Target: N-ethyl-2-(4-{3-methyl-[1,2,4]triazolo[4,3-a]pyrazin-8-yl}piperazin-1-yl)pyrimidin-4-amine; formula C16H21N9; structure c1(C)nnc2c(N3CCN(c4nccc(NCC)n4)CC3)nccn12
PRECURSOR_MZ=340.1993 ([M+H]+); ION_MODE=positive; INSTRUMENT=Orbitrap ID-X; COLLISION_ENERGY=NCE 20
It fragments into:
large (30-100%) at m/z 340.1991.
medium (5-30%) at m/z 165.1135.
small (0-5%) at m/z 176.0932.
